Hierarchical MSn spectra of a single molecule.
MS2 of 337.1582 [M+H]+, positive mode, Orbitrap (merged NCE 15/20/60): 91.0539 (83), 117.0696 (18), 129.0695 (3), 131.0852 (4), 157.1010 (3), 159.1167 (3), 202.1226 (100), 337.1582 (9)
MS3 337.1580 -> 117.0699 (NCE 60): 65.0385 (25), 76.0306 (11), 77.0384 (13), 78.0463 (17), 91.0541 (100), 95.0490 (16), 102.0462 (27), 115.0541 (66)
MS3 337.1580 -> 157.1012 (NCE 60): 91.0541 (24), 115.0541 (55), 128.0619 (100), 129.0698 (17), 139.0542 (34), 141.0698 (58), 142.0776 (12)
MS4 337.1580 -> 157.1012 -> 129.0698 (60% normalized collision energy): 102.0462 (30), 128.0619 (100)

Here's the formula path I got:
C17H25N2O3S+ -(C8H16N2O3S)-> C9H9+
C17H25N2O3S+ -(C5H12N2O3S)-> C12H13+ -(C2H4)-> C10H9+
- MolecularFormula: C17H24N2O3S
- Elucidated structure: O=C(NC1CCS(=O)(=O)C1)N1CCC(Cc2ccccc2)CC1
